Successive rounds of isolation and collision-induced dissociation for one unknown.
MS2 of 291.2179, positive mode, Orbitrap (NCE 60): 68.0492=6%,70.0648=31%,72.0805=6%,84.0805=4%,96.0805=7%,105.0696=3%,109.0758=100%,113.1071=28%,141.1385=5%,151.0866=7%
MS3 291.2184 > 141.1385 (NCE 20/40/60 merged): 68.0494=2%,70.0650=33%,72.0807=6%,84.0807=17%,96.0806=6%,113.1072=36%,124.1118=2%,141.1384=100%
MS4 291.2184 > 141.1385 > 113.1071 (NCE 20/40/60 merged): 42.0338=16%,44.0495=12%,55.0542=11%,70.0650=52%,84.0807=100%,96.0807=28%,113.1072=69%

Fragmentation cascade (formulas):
C16H27N4O+ -(C8H10N2O)-> C8H17N2+ -(C2H4)-> C6H13N2+
Name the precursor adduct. [M+H]+. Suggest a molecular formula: C16H26N4O. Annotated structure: Cc1n[nH]c(C)c1CCC(=O)N1CCC(N2CCCC2)C1.
